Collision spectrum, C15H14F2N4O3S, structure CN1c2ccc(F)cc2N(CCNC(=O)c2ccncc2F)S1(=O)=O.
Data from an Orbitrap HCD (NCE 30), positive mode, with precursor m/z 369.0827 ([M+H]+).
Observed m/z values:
ABUNDANT [>30%]: m/z 165.082 / 151.067
LESS ABUNDANT [5-30%]: m/z 167.062 / 155.062 / 153.046
LOW ABUNDANCE [<5%]: m/z 369.082 / 153.082 / 145.076 / 124.019
